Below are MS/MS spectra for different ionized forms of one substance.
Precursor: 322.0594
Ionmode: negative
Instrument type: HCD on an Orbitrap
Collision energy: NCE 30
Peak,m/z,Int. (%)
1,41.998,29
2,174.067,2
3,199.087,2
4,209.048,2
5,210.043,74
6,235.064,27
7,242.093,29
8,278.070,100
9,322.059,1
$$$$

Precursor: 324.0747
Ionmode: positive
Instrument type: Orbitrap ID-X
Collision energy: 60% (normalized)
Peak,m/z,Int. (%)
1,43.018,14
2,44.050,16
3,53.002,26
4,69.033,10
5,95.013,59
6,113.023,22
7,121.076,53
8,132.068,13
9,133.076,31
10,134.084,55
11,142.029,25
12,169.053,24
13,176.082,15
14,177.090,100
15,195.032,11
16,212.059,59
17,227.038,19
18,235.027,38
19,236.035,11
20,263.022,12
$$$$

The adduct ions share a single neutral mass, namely 323.0667 from 322.0594 as [M-H]-; 323.0674 from 324.0747 as [M+H]+.
Which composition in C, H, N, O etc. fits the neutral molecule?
C14H14ClN3O4
Assign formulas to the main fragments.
from the [M-H]- precursor, 278.070 C13H13ClN3O2-, 242.093 C13H12N3O2-, 235.064 C12H12ClN2O-, 210.043 C9H9ClN3O-, 41.998 CNO-
2D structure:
C1CN(c2cc(NC(=O)C3(C(=O)O)CC3)ccc2Cl)C(=O)N1
